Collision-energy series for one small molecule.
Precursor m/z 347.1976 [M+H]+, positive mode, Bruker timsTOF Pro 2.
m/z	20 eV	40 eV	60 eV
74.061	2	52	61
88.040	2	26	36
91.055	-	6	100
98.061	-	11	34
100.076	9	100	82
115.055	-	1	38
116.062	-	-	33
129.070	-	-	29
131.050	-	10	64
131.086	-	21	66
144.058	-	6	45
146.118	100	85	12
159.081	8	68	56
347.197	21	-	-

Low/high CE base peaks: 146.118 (C7H16NO2+) / 91.055 (C7H7+).
Fragments	159.081 C11H11O+; 146.118 C7H16NO2+; 144.058 C10H8O+; 131.086 C10H11+; 131.050 C9H7O+; 129.070 C10H9+; 116.062 C9H8+; 115.055 C9H7+
Formula	C19H26N2O4
Smiles	CCOCC1CN(C(=O)NCCc2c(C)oc3ccccc23)CCO1
Name	2-(ethoxymethyl)-N-[2-(2-methyl-1-benzofuran-3-yl)ethyl]morpholine-4-carboxamide
